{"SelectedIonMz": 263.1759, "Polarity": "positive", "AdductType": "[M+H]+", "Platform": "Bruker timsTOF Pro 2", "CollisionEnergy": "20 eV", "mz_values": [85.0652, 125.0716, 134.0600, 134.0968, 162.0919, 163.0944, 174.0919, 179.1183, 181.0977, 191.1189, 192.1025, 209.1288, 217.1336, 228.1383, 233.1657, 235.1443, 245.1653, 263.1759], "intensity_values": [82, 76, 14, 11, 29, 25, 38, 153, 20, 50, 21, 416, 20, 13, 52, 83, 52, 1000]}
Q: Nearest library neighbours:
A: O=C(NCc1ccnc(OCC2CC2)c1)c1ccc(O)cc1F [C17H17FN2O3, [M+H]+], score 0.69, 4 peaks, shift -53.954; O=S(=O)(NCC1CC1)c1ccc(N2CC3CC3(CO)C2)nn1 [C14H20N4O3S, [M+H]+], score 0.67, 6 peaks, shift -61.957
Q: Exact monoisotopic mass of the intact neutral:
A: 262.1681
Q: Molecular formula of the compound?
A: C15H22N2O2
Q: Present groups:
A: secondary amine; pyridine
Q: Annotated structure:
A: CC1OCCC1NCc1ccnc(OC2CCC2)c1
Q: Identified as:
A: N-[(2-cyclobutoxypyridin-4-yl)methyl]-2-methyloxolan-3-amine
